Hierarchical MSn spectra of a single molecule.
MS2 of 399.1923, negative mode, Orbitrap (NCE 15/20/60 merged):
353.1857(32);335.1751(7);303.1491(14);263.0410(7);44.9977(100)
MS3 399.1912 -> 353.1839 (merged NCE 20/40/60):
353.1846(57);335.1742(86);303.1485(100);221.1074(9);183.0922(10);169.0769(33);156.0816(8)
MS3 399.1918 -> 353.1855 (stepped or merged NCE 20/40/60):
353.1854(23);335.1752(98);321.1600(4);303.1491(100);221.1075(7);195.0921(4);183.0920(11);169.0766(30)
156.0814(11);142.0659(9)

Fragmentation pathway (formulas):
C22H27N2O5- -(CH2O2)-> C21H25N2O3-
Adduct: [M+HCOO]-
Formula: C21H26N2O3
Smiles: COC(=O)C1C(O)CCC2CN3CCc4c([nH]c5ccccc45)C3CC21
